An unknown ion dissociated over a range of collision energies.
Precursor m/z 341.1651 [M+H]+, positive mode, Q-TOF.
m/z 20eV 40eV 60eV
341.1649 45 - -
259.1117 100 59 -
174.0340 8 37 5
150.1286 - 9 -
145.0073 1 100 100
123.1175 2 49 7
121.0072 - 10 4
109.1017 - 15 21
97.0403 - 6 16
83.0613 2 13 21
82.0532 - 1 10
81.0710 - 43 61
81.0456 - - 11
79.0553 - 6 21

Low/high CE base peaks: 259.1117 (C11H19N2O3S+) / 145.0073 (C4H5N2O2S+).
{"fragments": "259.1117 C11H19N2O3S+; 145.0073 C4H5N2O2S+; 123.1175 C9H15+; 109.1017 C8H13+; 83.0613 C4H7N2+; 82.0532 C4H6N2+; 81.0710 C6H9+; 81.0456 C4H5N2+", "formula": "C15H24N4O3S", "smiles": "Cn1cc(S(=O)(=O)NCC(=O)N2CC(C)(C)C3CCCC32)cn1"}
